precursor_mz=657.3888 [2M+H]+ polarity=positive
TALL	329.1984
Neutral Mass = 328.1899
Formula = C18H24N4O2
Fragments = 329.1984 C18H25N4O2+
Instrument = Bruker timsTOF Pro 2
Collision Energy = 20 eV
Ccs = 246.7
